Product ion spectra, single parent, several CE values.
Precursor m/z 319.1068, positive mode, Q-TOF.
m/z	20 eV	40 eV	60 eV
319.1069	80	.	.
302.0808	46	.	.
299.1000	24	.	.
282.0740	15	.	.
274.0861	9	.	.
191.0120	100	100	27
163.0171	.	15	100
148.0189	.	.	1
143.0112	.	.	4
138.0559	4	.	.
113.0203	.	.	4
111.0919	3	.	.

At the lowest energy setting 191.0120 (C8H3F4O+) is the base peak; at the highest, 163.0171 (C7H3F4+) is.
Q: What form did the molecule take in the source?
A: [M+H]+
Q: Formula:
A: C14H14F4N2O2
Q: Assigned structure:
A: CC1CN(C(=O)c2ccc(F)cc2C(F)(F)F)CC1C(N)=O
